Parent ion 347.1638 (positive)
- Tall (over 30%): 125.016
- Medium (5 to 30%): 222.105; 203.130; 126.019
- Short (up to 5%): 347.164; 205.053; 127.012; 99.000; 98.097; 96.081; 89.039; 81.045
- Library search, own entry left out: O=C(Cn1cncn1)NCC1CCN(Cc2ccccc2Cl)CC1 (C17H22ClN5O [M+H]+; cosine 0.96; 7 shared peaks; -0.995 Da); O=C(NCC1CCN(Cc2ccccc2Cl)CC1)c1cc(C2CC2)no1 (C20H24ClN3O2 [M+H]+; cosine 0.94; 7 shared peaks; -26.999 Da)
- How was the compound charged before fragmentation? [M+H]+
- Formula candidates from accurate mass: C18H23ClN4O (+1.4 ppm), C17H28Cl2N2O (-3.9 ppm), C12H24F2N2O7 (+3.9 ppm); 64 CHNOPSFCl formulas within 10 ppm
- Give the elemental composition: C18H23ClN4O
- Fragment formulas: 222.105 C13H17ClN+, 203.130 C11H15N4+, 125.016 C7H6Cl+, 96.081 C6H10N+
- Which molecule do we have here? N-({1-[(2-chlorophenyl)methyl]piperidin-4-yl}methyl)-2-(1H-pyrazol-1-yl)acetamide
- Top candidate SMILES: O=C(Cn1cccn1)NCC1CCN(Cc2ccccc2Cl)CC1
- Which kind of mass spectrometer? Bruker timsTOF Pro 2
- Collision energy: 40 eV
- CCS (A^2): 182.2
